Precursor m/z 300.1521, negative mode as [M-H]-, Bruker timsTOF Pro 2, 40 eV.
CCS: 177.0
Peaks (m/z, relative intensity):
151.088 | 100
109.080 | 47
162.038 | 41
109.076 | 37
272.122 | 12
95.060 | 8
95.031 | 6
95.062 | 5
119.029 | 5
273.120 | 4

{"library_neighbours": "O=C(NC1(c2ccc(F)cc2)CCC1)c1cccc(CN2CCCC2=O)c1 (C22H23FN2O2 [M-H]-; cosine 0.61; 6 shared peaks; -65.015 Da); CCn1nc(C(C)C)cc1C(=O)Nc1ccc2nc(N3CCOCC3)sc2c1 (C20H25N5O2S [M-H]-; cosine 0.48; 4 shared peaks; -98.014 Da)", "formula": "C17H20FN3O", "rdbe": "9", "smiles": "CCc1cc(C(=O)NC2(c3cccc(F)c3)CCC2)n(C)n1"}
